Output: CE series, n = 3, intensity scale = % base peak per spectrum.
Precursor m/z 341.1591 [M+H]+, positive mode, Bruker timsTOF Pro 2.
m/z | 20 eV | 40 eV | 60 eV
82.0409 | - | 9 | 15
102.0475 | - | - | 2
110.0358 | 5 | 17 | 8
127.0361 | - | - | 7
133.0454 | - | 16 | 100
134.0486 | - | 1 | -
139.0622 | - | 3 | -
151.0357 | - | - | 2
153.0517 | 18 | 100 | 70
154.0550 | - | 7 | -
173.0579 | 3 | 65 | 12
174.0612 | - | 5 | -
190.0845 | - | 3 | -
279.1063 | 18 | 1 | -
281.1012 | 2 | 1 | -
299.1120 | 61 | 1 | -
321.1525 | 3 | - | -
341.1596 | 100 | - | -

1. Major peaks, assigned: 299.1120 C13H14F3N4O+, 279.1063 C13H13F2N4O+, 173.0579 C9H8F3+, 110.0358 C4H4N3O+
2. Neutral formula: C16H19F3N4O
3. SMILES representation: CC(C)n1cnnc1CC(=O)NCCc1ccc(C(F)(F)F)cc1
